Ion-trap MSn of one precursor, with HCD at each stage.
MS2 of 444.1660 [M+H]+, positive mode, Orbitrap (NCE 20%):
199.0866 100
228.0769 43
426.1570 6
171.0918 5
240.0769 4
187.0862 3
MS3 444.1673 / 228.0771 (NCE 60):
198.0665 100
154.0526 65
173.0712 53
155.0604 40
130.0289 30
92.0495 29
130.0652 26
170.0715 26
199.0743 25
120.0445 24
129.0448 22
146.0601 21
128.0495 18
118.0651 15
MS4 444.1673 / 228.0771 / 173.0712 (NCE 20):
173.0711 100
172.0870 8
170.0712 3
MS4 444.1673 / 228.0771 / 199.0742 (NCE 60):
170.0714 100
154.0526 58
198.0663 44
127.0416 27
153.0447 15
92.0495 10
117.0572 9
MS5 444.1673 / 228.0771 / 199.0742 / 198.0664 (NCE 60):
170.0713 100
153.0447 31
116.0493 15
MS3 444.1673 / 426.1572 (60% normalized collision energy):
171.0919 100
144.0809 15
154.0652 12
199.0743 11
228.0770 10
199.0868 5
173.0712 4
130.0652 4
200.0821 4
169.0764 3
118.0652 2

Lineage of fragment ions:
C24H22N5O4+, minus C12H12N2O2 gives C12H10N3O2+, minus C2HNO gives C10H9N2O+
C24H22N5O4+, minus C12H12N2O2 gives C12H10N3O2+, minus CHO gives C11H9N3O+, minus H gives C11H8N3O+
C24H22N5O4+, minus H2O gives C24H20N5O3+
1. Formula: C24H21N5O4
2. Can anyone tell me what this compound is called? BRD-K35234321-001-01-9
3. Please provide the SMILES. CC1C(=O)N2c3ccccc3C3(O)CC4C(=O)NC(C)(c5nc6ccccc6c(=O)n54)N1C23
4. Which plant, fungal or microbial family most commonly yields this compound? Trichocomaceae
